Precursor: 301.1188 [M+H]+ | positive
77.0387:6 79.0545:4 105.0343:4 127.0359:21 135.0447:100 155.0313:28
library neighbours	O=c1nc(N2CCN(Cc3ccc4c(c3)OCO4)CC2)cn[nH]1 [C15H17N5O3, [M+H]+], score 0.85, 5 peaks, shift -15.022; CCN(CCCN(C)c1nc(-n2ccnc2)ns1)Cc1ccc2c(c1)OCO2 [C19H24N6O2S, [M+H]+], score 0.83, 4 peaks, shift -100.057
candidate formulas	C8H18ClFN6O3 (+0.8 ppm), C16H16N2O4 (+1.7 ppm), C17H12N6 (-2.7 ppm), C11H17ClN6O2 (+4.6 ppm); 43 CHNOPSFCl formulas within 10 ppm
formula	C16H16N2O4
fragments	135.0447 C8H7O2+, 105.0343 C7H5O+, 79.0545 C6H7+, 77.0387 C6H5+
diagnostic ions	135.0447 = methylenedioxybenzyl or methoxybenzoyl; 77.0387 = phenyl
groups	phenol, urea, benzene ring
name	3-[(1,3-dioxaindan-5-yl)methyl]-1-[(3-hydroxyphenyl)methyl]urea
smiles	O=C(NCc1cccc(O)c1)NCc1ccc2c(c1)OCO2
instrument	Bruker timsTOF Pro 2
collision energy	40 eV
ccs	169.0
